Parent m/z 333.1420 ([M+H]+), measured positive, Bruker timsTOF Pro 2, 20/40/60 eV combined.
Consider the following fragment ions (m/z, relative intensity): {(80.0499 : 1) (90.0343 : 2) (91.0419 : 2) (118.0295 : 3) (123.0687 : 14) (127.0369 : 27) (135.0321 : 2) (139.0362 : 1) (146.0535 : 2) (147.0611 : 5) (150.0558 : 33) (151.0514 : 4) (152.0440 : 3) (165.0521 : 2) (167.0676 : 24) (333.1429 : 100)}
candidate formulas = C20H22ClFO (+1.2 ppm), C18H18F2N2O2 (+3.3 ppm), C11H24O11 (+8.6 ppm), C17H26ClFOS (-8.9 ppm); 60 CHNOPSFCl formulas within 10 ppm
formula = C18H18F2N2O2
smiles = COc1ccc(CC(=O)N2CCCC2c2ccc(F)c(F)c2)nc1
